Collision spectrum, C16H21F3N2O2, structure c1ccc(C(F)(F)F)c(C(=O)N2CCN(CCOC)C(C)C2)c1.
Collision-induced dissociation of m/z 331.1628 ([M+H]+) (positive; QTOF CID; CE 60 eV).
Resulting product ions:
```text
145.027 : 100.0;
173.021 : 44.0;
95.030 : 3.2;
130.029 : 3.1
```
CCS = 171.6
